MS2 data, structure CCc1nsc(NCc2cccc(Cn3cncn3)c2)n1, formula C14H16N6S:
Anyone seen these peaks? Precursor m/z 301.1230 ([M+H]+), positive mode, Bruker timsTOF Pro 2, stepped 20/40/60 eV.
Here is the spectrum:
abundant [30-100%]: m/z 105.0705 [C8H9+], 232.0916 [C12H14N3S+]
less abundant [5-30%]: m/z 77.0395 [C6H5+], 91.0548 [C7H7+], 103.0548 [C8H7+], 118.0656 [C8H8N+], 172.0878 [C10H10N3+], 301.1240 [C14H17N6S+]
CCS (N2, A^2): 162.9
